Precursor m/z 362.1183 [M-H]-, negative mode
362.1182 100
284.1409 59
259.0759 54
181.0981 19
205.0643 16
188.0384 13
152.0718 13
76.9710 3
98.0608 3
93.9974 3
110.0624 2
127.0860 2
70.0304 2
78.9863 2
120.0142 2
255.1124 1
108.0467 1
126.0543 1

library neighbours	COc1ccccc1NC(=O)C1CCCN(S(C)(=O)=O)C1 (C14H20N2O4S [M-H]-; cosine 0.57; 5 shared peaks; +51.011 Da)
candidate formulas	C11H20F3N3O7 (+0.7 ppm), C17H21N3O4S (+0.8 ppm), C21H13N7 (+6.4 ppm), C11H26ClN3O6S (+6.9 ppm), C14H23Cl2N5O2 (+7.4 ppm); 92 CHNOPSFCl formulas within 10 ppm
formula	C17H21N3O4S
fragments	284.1409 C16H18N3O2-, 205.0643 C7H13N2O3S-, 188.0384 C7H10NO3S-, 181.0981 C9H13N2O2-, 76.9710 CHO2S-
smiles	CS(=O)(=O)N1CCCC(C(=O)NCc2cc(-c3ccccc3)no2)C1
instrument	Bruker timsTOF Pro 2
collision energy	20 eV
ccs	187.8
